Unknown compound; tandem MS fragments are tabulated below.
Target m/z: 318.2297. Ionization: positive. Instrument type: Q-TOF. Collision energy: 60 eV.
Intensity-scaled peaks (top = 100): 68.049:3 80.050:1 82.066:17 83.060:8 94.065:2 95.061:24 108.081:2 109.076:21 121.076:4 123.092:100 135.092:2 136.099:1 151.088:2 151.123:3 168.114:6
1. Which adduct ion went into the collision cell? [M+H]+
2. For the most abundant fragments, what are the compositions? 168.114 C8H14N3O+, 123.092 C7H11N2+, 121.076 C7H9N2+, 109.076 C6H9N2+, 95.061 C5H7N2+, 83.060 C4H7N2+, 82.066 C5H8N+
3. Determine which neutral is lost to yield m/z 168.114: C9H14N2
4. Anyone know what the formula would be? C17H27N5O
5. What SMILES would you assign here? Cc1nn(C)c(C)c1CC(=O)NC(c1cnn(C)c1)C(C)(C)C
